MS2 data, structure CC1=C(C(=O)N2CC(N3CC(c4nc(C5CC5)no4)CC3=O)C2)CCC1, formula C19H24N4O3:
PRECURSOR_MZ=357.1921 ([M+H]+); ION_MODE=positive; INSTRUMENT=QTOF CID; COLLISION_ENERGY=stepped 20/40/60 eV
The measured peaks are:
High [> 30 %]: 109.0653 / 140.0711 / 250.1195 / 357.1933. Mid [5–30 %]: 79.0539 / 81.0702 / 94.0652 / 122.0602. Low [≤ 5 %]: 77.0387 / 82.0647 / 112.0755 / 249.1368.
Collision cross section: 191.4
